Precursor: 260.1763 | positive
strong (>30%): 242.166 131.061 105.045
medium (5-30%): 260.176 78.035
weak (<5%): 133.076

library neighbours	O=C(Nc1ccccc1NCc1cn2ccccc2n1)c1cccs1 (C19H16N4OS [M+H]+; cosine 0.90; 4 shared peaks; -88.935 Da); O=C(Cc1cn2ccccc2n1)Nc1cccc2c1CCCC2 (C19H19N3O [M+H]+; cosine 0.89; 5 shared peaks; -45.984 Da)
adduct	[M+H]+
neutral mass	259.1685
formula	C15H21N3O
smiles	CC(C)(O)C1CCCN1Cc1cn2ccccc2n1
name	2-[1-({imidazo[1,2-a]pyridin-2-yl}methyl)pyrrolidin-2-yl]propan-2-ol
instrument	Bruker timsTOF Pro 2
collision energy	20/40/60 eV combined
ccs	159.2
